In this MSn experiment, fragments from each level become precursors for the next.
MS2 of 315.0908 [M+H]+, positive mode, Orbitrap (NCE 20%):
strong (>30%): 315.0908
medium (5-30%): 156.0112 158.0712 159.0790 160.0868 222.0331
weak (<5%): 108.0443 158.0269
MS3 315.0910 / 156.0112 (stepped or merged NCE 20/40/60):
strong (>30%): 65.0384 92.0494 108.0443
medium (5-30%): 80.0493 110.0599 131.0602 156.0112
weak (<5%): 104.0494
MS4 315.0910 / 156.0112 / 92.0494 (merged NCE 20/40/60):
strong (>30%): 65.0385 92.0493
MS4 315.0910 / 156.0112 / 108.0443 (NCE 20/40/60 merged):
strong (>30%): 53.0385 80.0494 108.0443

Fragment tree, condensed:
C15H15N4O2S+, minus C9H9N3 gives C6H6NO2S+, minus O2S gives C6H6N+
C15H15N4O2S+, minus C9H9N3 gives C6H6NO2S+, minus OS gives C6H6NO+
{"formula": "C15H14N4O2S", "class": "Azoles / Pyrazoles", "name": "sulfaphenazole", "smiles": "c1cc(N)ccc1S(=O)(=O)Nc1ccnn1-c1ccccc1"}
